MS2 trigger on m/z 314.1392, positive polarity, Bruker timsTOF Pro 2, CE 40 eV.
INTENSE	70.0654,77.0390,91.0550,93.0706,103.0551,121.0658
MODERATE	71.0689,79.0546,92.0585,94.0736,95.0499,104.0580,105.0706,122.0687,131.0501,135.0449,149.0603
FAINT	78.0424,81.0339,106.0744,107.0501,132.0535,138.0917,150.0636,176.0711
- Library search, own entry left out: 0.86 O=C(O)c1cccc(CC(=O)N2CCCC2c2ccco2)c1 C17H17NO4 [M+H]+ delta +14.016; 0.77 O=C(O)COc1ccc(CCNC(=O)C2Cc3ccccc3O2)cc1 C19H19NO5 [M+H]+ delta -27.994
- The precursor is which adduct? [M+H]+
- Mass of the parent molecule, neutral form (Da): 313.1314
- Candidate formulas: C10H21ClFN5O3 (+0.7 ppm), C18H19NO4 (+1.6 ppm), C19H15N5 (-2.6 ppm), C8H17F2N7O4 (+2.9 ppm); 37 CHNOPSFCl formulas within 10 ppm
- What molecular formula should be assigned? C18H19NO4
- Determine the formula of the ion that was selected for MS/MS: C18H20NO4+
- Fragment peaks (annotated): 121.0658 C8H9O+; 93.0706 C7H9+; 70.0654 C4H8N+
- Diagnostic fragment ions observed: 91.0550 = benzyl/tropylium; 77.0390 = phenyl; 70.0654 = pyrrolinium (proline/pyrrolidine immonium)
- How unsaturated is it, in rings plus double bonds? 10
- Annotated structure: O=C(O)c1ccc(CCC(=O)N2CCCC2c2ccco2)cc1
